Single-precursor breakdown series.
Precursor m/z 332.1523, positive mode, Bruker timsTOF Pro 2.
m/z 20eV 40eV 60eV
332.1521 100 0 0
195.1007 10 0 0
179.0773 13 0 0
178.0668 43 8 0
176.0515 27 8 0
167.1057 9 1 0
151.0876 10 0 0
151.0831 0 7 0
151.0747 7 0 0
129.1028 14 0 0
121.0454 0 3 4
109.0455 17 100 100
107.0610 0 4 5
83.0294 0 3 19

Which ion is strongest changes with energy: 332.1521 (C16H19FN5O2+) at the low end, 109.0455 (C7H6F+) at the high end.
adduct	[M+H]+
fragments	129.1028 C6H13N2O+, 109.0455 C7H6F+
formula	C16H18FN5O2
smiles	O=C(c1cn(Cc2cccc(F)c2)nn1)N1CCOC2CNCC21
name	4-[(4aR,7aS)-octahydropyrrolo[3,4-b][1,4]oxazine-4-carbonyl]-1-[(3-fluorophenyl)methyl]-1H-1,2,3-triazole
